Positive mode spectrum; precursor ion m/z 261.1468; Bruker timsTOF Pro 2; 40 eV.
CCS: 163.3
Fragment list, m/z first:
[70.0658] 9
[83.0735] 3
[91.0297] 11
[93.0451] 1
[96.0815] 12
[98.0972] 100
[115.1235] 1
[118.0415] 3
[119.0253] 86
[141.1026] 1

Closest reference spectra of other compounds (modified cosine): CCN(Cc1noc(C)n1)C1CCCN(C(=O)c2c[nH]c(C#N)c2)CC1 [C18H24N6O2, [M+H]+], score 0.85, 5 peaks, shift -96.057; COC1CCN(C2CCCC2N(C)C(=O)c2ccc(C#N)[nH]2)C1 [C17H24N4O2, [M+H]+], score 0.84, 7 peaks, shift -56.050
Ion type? [M+H]+
Calc. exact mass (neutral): 260.1386
Formula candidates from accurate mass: C11H21ClN4O (-3.3 ppm), C12H16N6O (+3.7 ppm), C12H24N2S2 (+5.5 ppm), C16H20O3 (-6.6 ppm), C11H20N2O5 (+8.8 ppm); 14 CHNOPSFCl formulas within 10 ppm
Which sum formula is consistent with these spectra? C12H16N6O
Product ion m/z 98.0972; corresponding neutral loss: C6H5N5O
In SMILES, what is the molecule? CN1CCC(NC(=O)c2ccc3[nH]nnc3n2)CC1
